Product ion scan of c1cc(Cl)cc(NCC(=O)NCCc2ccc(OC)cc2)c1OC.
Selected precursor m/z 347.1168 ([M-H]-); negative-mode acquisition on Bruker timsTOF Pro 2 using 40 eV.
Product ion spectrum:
(106.041,25%);(108.045,13%);(126.994,11%);(151.007,16%);(151.991,14%);(154.007,100%);(162.044,13%);(180.012,11%);(180.993,11%);(181.017,29%);(198.021,14%);(213.044,7%)
